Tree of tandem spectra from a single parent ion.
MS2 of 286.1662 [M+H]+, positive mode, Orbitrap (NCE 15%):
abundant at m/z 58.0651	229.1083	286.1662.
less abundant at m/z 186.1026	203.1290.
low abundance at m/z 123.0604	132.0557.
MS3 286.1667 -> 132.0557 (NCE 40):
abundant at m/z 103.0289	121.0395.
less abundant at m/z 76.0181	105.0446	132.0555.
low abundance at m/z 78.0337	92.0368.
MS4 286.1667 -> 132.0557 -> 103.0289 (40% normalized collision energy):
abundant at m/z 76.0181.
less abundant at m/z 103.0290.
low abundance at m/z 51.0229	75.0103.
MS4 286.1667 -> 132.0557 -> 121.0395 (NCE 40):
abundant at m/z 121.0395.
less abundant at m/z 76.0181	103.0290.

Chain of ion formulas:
C15H20N5O+ -(C8H14N2O)-> C7H6N3+ -(CH3N)-> C6H3N2+
What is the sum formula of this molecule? C15H19N5O. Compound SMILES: N#Cc1ccc(N2CCC(NC(=O)NC3CC3)CC2)nc1.
